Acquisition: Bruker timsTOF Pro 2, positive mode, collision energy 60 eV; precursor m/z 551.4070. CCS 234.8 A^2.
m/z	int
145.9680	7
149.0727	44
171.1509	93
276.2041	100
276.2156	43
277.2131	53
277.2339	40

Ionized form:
[2M+H]+
Top-ranked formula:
C16H25N3O
For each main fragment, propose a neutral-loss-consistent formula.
171.1509 C9H19N2O+; 149.0727 C8H9N2O+
Which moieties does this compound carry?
urea; pyridine
What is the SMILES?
CC1CCN(C(=O)NCCc2cccnc2)CC(C)C1
